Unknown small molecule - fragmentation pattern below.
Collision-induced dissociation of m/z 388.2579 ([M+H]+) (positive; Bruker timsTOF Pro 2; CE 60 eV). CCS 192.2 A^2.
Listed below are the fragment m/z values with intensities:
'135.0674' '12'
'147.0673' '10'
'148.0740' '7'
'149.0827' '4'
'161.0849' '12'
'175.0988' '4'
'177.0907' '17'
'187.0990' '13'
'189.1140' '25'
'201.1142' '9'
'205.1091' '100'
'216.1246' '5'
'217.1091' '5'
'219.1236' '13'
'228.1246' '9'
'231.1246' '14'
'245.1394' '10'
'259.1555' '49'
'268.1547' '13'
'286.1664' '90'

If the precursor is [M+H]+, then M = 388.2579 - 1.0073 = 387.2506 Da.
31 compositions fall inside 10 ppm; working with C18H29N9O (+2.9 ppm; RDBE 9).
Main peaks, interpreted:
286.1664 C15H20N5O+, loss of C3H10N4
259.1555 C14H19N4O+, loss of C4H11N5
231.1246 C12H15N4O+, loss of C6H15N5
205.1091 C10H13N4O+, loss of C8H17N5
189.1140 C10H13N4+, loss of C8H17N5O
Output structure CN(C)CC1CC(O)CN1c1cc(N2CCC(c3nnnn3C)CC2)ncn1, formula C18H29N9O.
